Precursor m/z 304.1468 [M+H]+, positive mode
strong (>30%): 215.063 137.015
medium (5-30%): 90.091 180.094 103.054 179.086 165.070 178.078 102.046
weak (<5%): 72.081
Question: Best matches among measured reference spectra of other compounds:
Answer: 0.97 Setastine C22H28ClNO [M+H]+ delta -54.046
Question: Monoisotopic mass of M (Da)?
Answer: 303.1390
Question: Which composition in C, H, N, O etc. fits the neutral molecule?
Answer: C18H22ClNO
Question: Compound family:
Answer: Benzene and substituted derivatives / Diphenylmethanes
Question: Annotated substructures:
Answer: tertiary amine; benzene ring; aryl chloride
Question: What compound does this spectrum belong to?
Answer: Chlorphenoxamine
Question: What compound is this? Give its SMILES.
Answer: CN(C)CCOC(C)(c1ccccc1)c1ccc(Cl)cc1
Question: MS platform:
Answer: Orbitrap ID-X
Question: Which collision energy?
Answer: stepped or merged NCE 15/20/60
